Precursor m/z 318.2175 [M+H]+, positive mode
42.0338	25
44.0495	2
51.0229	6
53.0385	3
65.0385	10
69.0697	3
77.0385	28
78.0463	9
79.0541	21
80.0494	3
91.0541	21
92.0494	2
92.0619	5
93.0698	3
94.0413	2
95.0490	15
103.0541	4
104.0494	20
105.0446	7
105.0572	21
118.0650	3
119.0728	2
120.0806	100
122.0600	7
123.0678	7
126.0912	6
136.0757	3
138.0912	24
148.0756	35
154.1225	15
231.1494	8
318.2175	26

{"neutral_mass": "317.2103", "formula": "C18H27N3O2", "fragments": "148.0756 C9H10NO+, 120.0806 C8H10N+, 77.0385 C6H5+", "diagnostic_ions": "77.0385 = phenyl", "rdbe": "7", "smiles": "CN(C)c1cccc(C(=O)NCC2(N3CCOCC3)CCC2)c1", "instrument": "Orbitrap ID-X, MSn scans merged into one pseudo-MS2", "collision_energy": "merged NCE 20/40/45/60"}
